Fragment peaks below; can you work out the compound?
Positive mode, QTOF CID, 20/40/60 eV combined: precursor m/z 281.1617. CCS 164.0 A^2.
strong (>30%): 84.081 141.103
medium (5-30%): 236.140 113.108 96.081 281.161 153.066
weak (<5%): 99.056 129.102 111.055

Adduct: [M+H]+
Formula: C13H20N4O3
Smiles: Cc1cc(NC(=O)CCN2CCCCC2C(N)=O)no1
Name: 1-{2-[(5-methyl-1,2-oxazol-3-yl)carbamoyl]ethyl}piperidine-2-carboxamide
